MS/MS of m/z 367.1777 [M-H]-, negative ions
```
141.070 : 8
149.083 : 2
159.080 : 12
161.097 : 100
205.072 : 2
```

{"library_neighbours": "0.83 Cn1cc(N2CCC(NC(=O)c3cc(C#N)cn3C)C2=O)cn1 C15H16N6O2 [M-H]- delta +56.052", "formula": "C20H24N4O3", "groups": "amide; lactam; benzene ring; pyrazole", "smiles": "Cn1cc(N2CCC(NC(=O)C3(c4ccccc4)CCOCC3)C2=O)cn1", "instrument": "Bruker timsTOF Pro 2", "collision_energy": "40 eV", "ccs": "193.3"}
